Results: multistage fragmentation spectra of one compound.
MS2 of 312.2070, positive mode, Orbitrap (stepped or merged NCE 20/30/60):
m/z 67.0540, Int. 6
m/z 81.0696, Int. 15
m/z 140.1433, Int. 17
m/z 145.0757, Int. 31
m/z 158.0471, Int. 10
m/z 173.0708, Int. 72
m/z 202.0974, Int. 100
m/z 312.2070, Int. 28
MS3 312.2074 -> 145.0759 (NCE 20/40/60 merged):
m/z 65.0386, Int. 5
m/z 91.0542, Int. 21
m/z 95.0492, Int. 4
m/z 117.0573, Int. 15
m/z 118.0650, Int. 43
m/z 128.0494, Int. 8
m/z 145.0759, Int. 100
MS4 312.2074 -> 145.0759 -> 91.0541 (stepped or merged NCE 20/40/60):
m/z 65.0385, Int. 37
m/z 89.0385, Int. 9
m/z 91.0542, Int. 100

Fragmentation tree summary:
C19H26N3O+ -(C10H17NO)-> C9H9N2+ -(C2H2N2)-> C7H7+
How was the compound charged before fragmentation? [M+H]+. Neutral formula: C19H25N3O. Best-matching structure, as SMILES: Cn1ccc2ccc(NC(=O)N3CC4CCCCCCC43)cc21.
